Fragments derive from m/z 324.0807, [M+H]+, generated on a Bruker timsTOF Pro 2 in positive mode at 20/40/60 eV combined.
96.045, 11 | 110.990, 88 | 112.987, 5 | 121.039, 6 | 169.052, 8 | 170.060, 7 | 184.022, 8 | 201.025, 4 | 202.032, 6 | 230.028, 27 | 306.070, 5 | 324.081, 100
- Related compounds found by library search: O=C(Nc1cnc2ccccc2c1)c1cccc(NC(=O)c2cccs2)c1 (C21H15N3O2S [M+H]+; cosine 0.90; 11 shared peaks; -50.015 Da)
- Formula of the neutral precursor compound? C17H13N3O2S
- Give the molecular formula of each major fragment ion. 230.028 C12H8NO2S+; 202.032 C11H8NOS+; 184.022 C11H6NS+; 121.039 C6H5N2O+; 110.990 C5H3OS+
- Can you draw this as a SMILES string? O=C(Nc1cccnc1)c1cccc(NC(=O)c2cccs2)c1
